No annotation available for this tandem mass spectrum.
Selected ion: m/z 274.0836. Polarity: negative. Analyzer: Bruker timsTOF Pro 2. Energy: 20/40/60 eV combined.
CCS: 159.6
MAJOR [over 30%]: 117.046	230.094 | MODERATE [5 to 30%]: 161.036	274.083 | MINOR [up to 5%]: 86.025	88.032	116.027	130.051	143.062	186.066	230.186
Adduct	[M-H]-
Neutral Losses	CO2 (carbon dioxide) to 230.094
Formula	C13H13N3O4
Groups	carboxylic acid; amide; benzene ring; morpholine; pyrazole
Smiles	O=C(O)C1COCCN1C(=O)c1n[nH]c2ccccc12
